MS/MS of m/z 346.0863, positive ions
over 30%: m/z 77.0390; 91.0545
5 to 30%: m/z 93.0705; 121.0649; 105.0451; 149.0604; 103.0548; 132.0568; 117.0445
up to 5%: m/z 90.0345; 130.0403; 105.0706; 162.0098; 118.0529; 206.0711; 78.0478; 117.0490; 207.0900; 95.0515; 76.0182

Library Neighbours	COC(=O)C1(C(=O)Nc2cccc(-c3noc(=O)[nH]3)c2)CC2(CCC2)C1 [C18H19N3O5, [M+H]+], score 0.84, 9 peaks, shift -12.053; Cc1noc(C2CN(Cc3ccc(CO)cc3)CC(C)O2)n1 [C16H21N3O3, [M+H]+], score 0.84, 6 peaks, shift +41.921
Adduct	[M+H]+
Candidate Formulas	C16H15N3O4S (+2.0 ppm), C13H19N3O4S2 (-7.8 ppm), C12H17ClN5O3P (+9.5 ppm); 90 CHNOPSFCl formulas within 10 ppm
Formula	C16H15N3O4S
Fragments	121.0649 C8H9O+; 105.0451 C6H5N2+; 93.0705 C7H9+; 91.0545 C7H7+; 77.0390 C6H5+
Rdbe	11
Smiles	Cc1cc(S(=O)(=O)NCc2ccc(C#N)cn2)cc(C(=O)O)c1C
Instrument	Bruker timsTOF Pro 2
Collision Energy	60 eV
Ccs	187.6
